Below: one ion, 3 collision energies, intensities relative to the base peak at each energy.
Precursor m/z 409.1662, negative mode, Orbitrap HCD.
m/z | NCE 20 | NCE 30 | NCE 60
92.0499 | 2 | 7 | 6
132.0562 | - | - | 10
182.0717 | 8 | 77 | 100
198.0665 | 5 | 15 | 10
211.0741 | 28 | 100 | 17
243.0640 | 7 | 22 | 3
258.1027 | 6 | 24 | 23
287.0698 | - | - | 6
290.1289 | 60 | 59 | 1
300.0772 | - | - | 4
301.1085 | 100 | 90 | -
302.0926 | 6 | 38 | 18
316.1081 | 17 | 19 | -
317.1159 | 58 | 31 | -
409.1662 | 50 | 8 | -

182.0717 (C11H8N3-) becomes the base peak at high energy, while 301.1085 (C18H13N4O-) holds that role at low energy.
What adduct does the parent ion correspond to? [M-H]-
Determine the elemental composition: C25H22N4O2
Putative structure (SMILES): COc1ccccc1C1C(C(=O)Nc2ccccc2)=C(C)Nc2nc3ccccc3n21
